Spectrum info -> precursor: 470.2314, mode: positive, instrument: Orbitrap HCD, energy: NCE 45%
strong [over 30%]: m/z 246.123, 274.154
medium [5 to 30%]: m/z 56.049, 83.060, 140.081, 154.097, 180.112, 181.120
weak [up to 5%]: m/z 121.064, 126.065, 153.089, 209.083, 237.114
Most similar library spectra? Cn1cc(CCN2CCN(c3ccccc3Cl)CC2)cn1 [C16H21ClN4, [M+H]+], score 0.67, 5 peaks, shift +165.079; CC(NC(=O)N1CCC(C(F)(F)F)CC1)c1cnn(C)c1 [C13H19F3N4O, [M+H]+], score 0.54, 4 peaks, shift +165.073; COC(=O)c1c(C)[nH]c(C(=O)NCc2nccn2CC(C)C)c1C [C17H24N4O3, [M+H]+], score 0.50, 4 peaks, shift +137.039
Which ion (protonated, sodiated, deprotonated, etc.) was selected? [M+H]+
Possible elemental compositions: C25H32ClN5O2 (-0.7 ppm), C17H35F4N3O5S (+1.6 ppm), C20H29F2N7O4 (-1.7 ppm), C14H35Cl2F2N9O2 (-3.8 ppm); 78 CHNOPSFCl formulas within 5 ppm
Empirical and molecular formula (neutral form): C25H32ClN5O2
Elemental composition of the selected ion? C25H33ClN5O2+
Identify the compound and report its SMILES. CCc1nn(CCCN2CCN(c3cccc(Cl)c3)CC2)c(=O)n1CCOc1ccccc1
Structure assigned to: nefazodone
